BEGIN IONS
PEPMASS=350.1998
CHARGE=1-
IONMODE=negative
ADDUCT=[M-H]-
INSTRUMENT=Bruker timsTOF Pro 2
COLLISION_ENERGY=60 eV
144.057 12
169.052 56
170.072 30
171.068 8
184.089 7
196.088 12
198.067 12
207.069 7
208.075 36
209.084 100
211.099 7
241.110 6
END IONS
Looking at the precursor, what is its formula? C20H24N5O-. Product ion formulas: 209.084 C12H9N4-; 198.067 C11H8N3O-; 196.088 C12H10N3-; 184.089 C11H10N3-; 171.068 C9H7N4-; 170.072 C10H8N3-; 169.052 C9H5N4-; 144.057 C8H6N3-. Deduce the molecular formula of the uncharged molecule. C20H25N5O. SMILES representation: c1cc(CN2CC(OC)CC2c2nc(-c3cccnc3)c[nH]2)n(CC)c1. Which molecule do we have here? 3-{2-[(2S,4R)-1-[(1-ethyl-1H-pyrrol-2-yl)methyl]-4-methoxypyrrolidin-2-yl]-1H-imidazol-4-yl}pyridine.
